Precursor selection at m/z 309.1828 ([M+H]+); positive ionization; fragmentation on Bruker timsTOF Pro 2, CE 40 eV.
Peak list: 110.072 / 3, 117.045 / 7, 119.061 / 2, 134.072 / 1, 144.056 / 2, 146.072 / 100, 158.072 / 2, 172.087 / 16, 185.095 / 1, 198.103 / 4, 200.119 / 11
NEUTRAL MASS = 308.1749
FORMULA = C17H20N6
RDBE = 11
GROUPS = aniline nitrogen; nitrile; pyridine; piperidine
SMILES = Cc1ccc(N2CCC(N(C)c3cccnn3)CC2)nc1C#N
